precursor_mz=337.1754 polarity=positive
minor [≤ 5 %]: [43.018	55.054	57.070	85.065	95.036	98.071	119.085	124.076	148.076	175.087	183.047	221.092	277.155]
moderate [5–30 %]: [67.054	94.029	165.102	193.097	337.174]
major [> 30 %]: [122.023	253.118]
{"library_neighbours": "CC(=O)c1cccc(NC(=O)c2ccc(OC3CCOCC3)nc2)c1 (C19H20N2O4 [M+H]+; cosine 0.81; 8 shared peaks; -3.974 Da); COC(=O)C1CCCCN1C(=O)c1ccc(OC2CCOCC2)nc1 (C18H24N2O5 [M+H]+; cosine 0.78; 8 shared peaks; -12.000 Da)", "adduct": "[M+H]+", "neutral_mass": "336.1685", "candidate_formulas": "C15H26F2N2O2S (-0.5 ppm), C17H24N2O5 (-1.2 ppm), C12H24F4N2O4 (+2.7 ppm), C10H21FN8O4 (+3.4 ppm), C17H27ClF2O2 (+4.0 ppm); 19 CHNOPSFCl formulas within 5 ppm", "formula": "C17H24N2O5", "diagnostic_ions": "57.070 = butyl cation", "rdbe": "7", "groups": "ester, amide, methoxy, pyridine", "smiles": "C1COCCC1Oc1cc(C(=O)NC(C(=O)OC)C(C)C)ccn1", "instrument": "Orbitrap ID-X", "collision_energy": "NCE 15/20/30/60 merged"}
